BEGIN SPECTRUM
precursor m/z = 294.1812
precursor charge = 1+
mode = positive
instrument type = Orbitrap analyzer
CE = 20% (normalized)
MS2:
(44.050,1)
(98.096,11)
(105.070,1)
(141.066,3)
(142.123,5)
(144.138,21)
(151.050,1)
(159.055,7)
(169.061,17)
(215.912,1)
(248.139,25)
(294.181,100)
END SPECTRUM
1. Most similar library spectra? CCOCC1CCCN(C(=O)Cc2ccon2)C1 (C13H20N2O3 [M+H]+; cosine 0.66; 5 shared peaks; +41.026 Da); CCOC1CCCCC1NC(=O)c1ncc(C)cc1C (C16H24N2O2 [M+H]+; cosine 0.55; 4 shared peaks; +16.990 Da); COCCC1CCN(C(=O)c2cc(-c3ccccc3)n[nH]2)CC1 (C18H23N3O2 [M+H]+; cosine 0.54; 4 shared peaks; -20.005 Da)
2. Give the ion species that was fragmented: [M+H]+
3. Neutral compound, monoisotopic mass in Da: 293.1739
4. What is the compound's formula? C15H23N3O3
5. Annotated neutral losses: C2H6O (ethanol) to 248.139
6. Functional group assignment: amide; piperidine
7. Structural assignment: CCOCC1CCCN(C(=O)c2nc(C)c(C)[nH]c2=O)C1
